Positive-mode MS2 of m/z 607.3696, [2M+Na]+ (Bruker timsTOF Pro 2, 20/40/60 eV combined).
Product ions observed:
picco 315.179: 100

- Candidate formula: C15H24N4O2
